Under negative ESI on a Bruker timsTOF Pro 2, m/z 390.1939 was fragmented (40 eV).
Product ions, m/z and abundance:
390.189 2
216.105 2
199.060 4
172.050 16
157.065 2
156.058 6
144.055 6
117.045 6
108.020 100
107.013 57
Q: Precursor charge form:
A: [M-H]-
Q: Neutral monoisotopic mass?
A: 391.2008
Q: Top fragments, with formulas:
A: 156.058 C9H6N3-; 117.045 C7H5N2-; 108.020 C4H2N3O-
Q: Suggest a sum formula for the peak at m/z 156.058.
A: C9H6N3-
Q: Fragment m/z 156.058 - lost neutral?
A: C13H18N2O2
Q: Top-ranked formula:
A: C22H25N5O2
Q: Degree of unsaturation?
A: 13
Q: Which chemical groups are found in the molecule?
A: amide; alcohol; tertiary amine; benzene ring; pyridine; piperidine; pyrazole
Q: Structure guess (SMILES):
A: c1cccc(C(C(=O)Nc2cnn(Cc3ccncc3)c2)N2CCC(O)CC2)c1
Q: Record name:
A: 2-(4-hydroxypiperidin-1-yl)-2-phenyl-N-{1-[(pyridin-4-yl)methyl]-1H-pyrazol-4-yl}acetamide
